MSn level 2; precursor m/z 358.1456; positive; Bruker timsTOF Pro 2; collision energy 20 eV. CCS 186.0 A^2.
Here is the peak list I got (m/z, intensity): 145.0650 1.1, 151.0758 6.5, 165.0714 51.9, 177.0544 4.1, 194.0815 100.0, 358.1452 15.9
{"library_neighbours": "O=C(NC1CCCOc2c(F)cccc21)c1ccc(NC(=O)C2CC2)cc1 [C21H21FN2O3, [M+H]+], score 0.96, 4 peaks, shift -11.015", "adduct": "[M+H]+", "candidate_formulas": "C20H20FNO4 (+1.9 ppm), C21H21F2NS (+5.7 ppm), C10H21ClF5N5O (+8.0 ppm); 70 CHNOPSFCl formulas within 10 ppm", "formula": "C20H20FNO4", "fragments": "194.0815 C10H12NO3+; 177.0544 C10H9O3+; 165.0714 C10H10FO+; 151.0758 C9H11O2+", "rdbe": "11", "name": "N-(9-fluoro-2,3,4,5-tetrahydro-1-benzoxepin-5-yl)-3,4-dihydro-2H-1,5-benzodioxepine-7-carboxamide", "smiles": "O=C(NC1CCCOc2c(F)cccc21)c1ccc2c(c1)OCCCO2"}
